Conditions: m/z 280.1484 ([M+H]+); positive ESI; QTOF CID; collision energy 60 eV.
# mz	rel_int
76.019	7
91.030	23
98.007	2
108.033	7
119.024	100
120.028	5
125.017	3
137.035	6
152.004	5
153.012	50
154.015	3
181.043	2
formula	C14H21N3OS
smiles	CCSc1ccc(NC(=O)N2CCCCCC2)cn1
